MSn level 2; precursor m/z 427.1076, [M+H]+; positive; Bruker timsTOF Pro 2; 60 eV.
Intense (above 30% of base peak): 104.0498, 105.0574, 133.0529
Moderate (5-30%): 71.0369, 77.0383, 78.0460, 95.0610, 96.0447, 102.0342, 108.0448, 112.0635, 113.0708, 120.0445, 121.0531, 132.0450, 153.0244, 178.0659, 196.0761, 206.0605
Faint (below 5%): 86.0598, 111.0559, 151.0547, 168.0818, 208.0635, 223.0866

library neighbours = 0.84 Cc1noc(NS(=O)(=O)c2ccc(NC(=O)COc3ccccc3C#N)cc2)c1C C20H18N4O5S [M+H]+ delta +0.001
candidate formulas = C20H18N4O5S (+1.3 ppm), C16H25F2N2O3PS2 (-2.1 ppm), C18H15ClF4N6 (+4.8 ppm), C23H20F2N2S2 (-7.7 ppm); 276 CHNOPSFCl formulas within 10 ppm
formula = C20H18N4O5S
precursor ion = C20H19N4O5S+
diagnostic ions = 77.0383 = phenyl
rdbe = 14
name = 2-(4-cyanophenoxy)-N-{4-[(3,4-dimethyl-1,2-oxazol-5-yl)sulfamoyl]phenyl}acetamide
smiles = Cc1noc(NS(=O)(=O)c2ccc(NC(=O)COc3ccc(C#N)cc3)cc2)c1C
